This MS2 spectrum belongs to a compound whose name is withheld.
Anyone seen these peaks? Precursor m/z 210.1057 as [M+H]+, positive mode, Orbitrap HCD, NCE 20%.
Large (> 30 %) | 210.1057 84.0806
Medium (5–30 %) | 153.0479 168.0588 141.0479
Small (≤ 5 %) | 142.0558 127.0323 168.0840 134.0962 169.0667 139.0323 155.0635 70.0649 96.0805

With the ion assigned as [M+H]+, the free molecule has mass 210.1057 - 1.0073 = 209.0984.
4 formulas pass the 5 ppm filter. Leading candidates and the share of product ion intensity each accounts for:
C9H17ClFNO +0.7 ppm, 74%
C10H15N3S -1.2 ppm, 100%
C8H17FNO2P +1.6 ppm, 51%
C7H13F2N3O2 +4.0 ppm, 51%
m/z 142.0558 -> C6H10N2S+ (from C10H15N3S); no match within C9H17ClFNO.
Scoring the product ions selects C10H15N3S (mass error -1.2 ppm, RDBE 5).
Fragment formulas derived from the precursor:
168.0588 C7H10N3S+, loss of C3H6
153.0479 C7H9N2S+, loss of C3H7N
142.0558 C6H10N2S+, loss of C4H6N
141.0479 C6H9N2S+, loss of C4H7N
84.0806 C5H10N+, loss of C5H6N2S
Top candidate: Talipexole, C10H15N3S, SMILES C=CCN1CCc2nc(N)sc2CC1
Chemical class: Organoheterocyclic compounds / Azepines
